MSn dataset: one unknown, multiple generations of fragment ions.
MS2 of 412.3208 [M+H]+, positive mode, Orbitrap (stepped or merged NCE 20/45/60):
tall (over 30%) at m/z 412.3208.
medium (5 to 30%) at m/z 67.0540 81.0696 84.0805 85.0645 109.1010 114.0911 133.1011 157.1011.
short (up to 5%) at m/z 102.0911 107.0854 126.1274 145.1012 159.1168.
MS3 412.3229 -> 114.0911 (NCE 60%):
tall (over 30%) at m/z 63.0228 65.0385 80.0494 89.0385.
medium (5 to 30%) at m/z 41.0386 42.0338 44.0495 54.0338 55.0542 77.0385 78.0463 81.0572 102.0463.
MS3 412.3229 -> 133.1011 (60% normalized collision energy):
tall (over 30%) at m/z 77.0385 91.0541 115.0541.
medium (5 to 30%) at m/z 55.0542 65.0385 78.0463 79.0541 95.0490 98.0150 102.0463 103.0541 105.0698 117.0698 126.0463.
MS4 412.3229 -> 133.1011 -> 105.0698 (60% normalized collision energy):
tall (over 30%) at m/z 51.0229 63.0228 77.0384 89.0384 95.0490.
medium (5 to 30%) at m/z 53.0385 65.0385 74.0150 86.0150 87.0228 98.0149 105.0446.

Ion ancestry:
C27H42NO2+ -(C21H30O)-> C6H12NO+
C27H42NO2+ -(C17H29NO2)-> C10H13+ -(C2H4)-> C8H9+
Predicted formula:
C27H41NO2
Which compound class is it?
Lipids and lipid-like molecules > Steroids and steroid derivatives
Output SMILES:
CC1=C2CC3C(CC=C4CC(O)CCC43C)C2CCC12OC1CC(C)CNC1C2C
What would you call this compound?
Cyclopamine
Source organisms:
Veratrum dahuricum, Veratrum californicum, Veratrum grandiflorum
